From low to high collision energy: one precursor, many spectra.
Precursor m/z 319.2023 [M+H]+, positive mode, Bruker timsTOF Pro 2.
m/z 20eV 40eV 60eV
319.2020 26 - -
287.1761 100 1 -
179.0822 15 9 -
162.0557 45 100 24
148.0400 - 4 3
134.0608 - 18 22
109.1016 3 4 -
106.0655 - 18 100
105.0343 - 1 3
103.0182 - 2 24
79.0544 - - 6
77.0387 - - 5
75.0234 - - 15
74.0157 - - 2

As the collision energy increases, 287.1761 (C17H23N2O2+) gives way to 106.0655 (C7H8N+) as the dominant ion.
Interpreted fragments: 287.1761 C17H23N2O2+, 179.0822 C9H11N2O2+, 162.0557 C9H8NO2+, 134.0608 C8H8NO+, 106.0655 C7H8N+, 103.0182 C7H3O+, 75.0234 C6H3+. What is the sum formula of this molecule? C18H26N2O3. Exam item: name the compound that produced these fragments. N1-{[1-(2-methoxyethyl)cyclopentyl]methyl}-N3-methylbenzene-1,3-dicarboxamide. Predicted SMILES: COCCC1(CNC(=O)c2cccc(C(=O)NC)c2)CCCC1.
